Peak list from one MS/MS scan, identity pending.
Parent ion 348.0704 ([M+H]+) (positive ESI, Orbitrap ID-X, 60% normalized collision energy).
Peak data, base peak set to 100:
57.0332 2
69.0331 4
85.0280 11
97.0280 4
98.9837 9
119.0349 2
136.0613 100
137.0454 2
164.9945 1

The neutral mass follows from [M+H]+ as 348.0704 - 1.0073 = 347.0631 Da.
Accurate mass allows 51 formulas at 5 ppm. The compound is C10H14N5O7P (+0.1 ppm, 7 rings plus double bonds).
Here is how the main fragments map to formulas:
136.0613 C5H6N5+, loss of C5H9O7P; protonated adenine
98.9837 H4O4P+, loss of C10H11N5O3
97.0280 C5H5O2+, loss of C5H10N5O5P
85.0280 C4H5O2+, loss of C6H10N5O5P
69.0331 C4H5O+, loss of C6H10N5O6P
Candidate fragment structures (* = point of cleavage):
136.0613 *n1cnc2c(N)ncnc21
98.9837 *OP(=O)(O)O
Final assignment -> 3'-Adenylic acid, C10H14N5O7P, Nc1ncnc2c1ncn2C1OC(CO)C(OP(=O)(O)O)C1O
Biosynthetic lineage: Carbohydrates; Nucleosides
